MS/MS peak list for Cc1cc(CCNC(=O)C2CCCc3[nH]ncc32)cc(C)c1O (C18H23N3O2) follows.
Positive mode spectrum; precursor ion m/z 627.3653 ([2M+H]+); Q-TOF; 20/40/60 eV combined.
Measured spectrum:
[121.0767]=19 C7H9N2+
[149.0964]=15 C10H13O+
[166.1239]=4 C10H16NO+
[314.1869]=100 C18H24N3O2+
CCS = 237.1
